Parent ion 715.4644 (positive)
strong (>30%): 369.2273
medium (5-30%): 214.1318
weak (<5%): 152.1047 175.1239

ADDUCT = [2M+Na]+
NEUTRAL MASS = 346.2369
FORMULA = C19H30N4O2
PRECURSOR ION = C38H60N8NaO4+
SMILES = COCC1(CNC(=O)NCc2ccc(C)nc2N2CCCC2)CCC1
INSTRUMENT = Bruker timsTOF Pro 2
COLLISION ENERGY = stepped 20/40/60 eV
CCS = 271.1
